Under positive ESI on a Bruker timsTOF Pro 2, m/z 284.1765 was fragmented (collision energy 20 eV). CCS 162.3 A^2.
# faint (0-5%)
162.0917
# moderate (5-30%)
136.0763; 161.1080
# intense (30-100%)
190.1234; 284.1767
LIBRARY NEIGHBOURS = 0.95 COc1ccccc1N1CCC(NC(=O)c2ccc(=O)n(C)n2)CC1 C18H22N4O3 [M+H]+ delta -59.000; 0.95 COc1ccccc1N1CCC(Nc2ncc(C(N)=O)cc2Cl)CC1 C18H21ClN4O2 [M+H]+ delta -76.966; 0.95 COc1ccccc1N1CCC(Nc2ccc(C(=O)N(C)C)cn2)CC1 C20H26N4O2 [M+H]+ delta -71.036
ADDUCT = [M+H]+
NEUTRAL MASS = 283.1685
FORMULA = C17H21N3O
RDBE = 9
SMILES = COc1ccccc1N1CCC(Nc2ccccn2)CC1
NAME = N-[1-(2-methoxyphenyl)piperidin-4-yl]pyridin-2-amine
